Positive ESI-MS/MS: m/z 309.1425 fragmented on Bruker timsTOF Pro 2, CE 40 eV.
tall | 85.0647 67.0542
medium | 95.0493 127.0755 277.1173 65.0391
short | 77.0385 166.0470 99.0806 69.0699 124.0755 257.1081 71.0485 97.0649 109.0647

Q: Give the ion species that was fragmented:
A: [M+H]+
Q: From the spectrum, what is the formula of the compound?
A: C13H19F3N2O3
Q: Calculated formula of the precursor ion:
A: C13H20F3N2O3+
Q: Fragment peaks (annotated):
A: 277.1173 C12H16F3N2O2+, 127.0755 C7H11O2+, 95.0493 C6H7O+, 85.0647 C5H9O+, 67.0542 C5H7+
Q: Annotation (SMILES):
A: COCCC1(C(=O)N2CC(C(N)=O)C(C(F)(F)F)C2)CC1
Q: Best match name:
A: (3S,4S)-1-[1-(2-methoxyethyl)cyclopropanecarbonyl]-4-(trifluoromethyl)pyrrolidine-3-carboxamide
